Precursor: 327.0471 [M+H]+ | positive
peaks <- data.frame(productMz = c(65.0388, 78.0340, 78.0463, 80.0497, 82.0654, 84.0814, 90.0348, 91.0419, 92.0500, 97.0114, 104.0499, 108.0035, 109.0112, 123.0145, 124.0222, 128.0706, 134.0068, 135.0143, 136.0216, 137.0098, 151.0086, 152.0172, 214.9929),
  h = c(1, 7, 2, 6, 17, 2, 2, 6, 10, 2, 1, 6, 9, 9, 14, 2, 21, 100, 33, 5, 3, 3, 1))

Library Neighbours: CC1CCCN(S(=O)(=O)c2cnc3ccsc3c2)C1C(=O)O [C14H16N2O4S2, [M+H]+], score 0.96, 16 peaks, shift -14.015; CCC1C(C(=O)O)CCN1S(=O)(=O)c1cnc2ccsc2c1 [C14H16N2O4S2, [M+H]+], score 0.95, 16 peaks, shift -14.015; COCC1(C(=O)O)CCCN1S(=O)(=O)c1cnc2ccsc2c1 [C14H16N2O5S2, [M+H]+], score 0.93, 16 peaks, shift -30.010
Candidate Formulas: C12H14Cl2F2N2O2 (-0.7 ppm), C7H13F3N2O7S (+0.8 ppm), C13H14N2O4S2 (+1.0 ppm), C9H18F3O3PS2 (+3.4 ppm), C8H10Cl2F2N8 (+7.6 ppm); 105 CHNOPSFCl formulas within 10 ppm
Formula: C13H14N2O4S2
Fragments: 136.0216 C7H6NS+; 135.0143 C7H5NS+; 134.0068 C7H4NS+; 92.0500 C6H6N+; 82.0654 C5H8N+
Smiles: CC1CCC(C(=O)O)N1S(=O)(=O)c1cnc2ccsc2c1
Name: rac-(2R,5R)-5-methyl-1-{thieno[3,2-b]pyridine-6-sulfonyl}pyrrolidine-2-carboxylic acid
Instrument: Bruker timsTOF Pro 2
Collision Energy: 60 eV
Ccs: 169.0
